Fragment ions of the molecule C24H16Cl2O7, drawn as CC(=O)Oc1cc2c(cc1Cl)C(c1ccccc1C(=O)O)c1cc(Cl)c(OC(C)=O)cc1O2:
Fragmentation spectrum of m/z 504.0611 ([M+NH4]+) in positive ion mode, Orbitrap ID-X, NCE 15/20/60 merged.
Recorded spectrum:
MZ | RA
504.0637 | 18
469.0251 | 62
427.0149 | 55
385.0039 | 100
